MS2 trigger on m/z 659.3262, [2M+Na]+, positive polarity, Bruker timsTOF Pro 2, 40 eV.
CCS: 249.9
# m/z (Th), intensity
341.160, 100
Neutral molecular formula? C16H22N4O3.
